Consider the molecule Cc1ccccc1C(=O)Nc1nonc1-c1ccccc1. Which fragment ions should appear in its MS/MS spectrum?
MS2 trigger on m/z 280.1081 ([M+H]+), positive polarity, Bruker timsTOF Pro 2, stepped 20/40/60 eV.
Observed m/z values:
ions <- data.frame(mz = c(91.0553, 119.0501, 280.1090),
  intensity = c(62, 100, 5))
Collision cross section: 160.9
